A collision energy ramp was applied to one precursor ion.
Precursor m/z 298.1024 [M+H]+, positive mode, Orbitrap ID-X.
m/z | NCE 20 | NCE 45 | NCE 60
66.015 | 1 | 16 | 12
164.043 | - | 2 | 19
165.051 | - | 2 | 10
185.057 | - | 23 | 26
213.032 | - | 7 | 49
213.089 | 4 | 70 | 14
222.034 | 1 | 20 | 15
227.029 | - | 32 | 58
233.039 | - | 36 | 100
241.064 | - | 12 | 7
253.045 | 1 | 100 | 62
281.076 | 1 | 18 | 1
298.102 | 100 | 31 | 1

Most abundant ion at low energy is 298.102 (C13H14F6N+); at high energy it is 233.039 (C11H6F5+).
FORMULA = C13H13F6N
SMILES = FC(F)(F)c1cc(C2CCCCN2)cc(C(F)(F)F)c1
NAME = (2S)-2-[3,5-bis(trifluoromethyl)phenyl]piperidine
